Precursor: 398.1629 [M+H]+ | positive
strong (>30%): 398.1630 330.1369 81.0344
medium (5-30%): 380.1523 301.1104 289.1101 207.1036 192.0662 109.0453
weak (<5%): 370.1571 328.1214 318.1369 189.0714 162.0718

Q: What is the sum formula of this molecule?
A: C20H20FN5O3
Q: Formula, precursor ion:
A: C20H21FN5O3+
Q: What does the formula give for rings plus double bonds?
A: 13
Q: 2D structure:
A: Cc1c(NC(=O)C2CC(=O)N(Cc3ccco3)C2)nnn1Cc1ccccc1F
Q: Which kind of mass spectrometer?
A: Bruker timsTOF Pro 2
Q: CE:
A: 20 eV
Q: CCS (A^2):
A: 187.4
